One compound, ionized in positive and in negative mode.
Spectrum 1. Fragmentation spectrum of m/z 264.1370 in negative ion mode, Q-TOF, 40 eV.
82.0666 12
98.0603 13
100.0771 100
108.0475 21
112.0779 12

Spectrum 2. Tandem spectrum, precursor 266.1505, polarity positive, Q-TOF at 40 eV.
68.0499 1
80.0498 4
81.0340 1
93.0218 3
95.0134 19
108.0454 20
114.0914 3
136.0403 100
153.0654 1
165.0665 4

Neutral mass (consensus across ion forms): 265.1443 from 264.1370 as [M-H]-, 265.1432 from 266.1505 as [M+H]+
Which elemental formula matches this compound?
C13H19N3O3
Peak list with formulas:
from the [M-H]- precursor, 112.0779 C6H10NO-; 108.0475 C6H6NO-; 100.0771 C5H10NO-; 98.0603 C5H8NO-; 82.0666 C5H8N-
Molecular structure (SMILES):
CCCNC(=O)CCNC(=O)c1ccc(OC)nc1
